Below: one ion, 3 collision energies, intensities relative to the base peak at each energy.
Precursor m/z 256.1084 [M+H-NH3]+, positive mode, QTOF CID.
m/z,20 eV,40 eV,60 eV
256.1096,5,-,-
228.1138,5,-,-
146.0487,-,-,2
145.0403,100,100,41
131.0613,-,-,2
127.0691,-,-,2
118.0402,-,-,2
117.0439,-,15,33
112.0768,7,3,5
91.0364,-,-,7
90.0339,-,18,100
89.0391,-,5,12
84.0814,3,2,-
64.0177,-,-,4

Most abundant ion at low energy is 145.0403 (C8H5N2O+); at high energy it is 90.0339 (C6H4N+).
MolecularFormula: C14H16N4O2. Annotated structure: NC(=O)C1CCCN(C(=O)c2n[nH]c3ccccc23)C1.
